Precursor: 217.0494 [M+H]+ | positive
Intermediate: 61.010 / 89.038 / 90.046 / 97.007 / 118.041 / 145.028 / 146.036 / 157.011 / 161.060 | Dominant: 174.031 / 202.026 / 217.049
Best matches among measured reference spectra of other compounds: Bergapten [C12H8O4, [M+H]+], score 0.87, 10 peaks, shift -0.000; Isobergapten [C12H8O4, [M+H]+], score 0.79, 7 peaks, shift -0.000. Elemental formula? C12H8O4. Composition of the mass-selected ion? C12H9O4+. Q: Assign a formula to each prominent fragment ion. 202.026 C11H6O4+, 174.031 C10H6O3+. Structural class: Coumarins and derivatives / Furanocoumarins. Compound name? methoxsalen. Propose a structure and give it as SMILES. c1cc2cc3ccc(=O)oc3c(OC)c2o1. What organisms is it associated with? Ruta graveolens, Pastinaca sativa, Apium graveolens, Ammi majus, among others. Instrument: Orbitrap ID-X. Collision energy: NCE 20/45/60 merged.
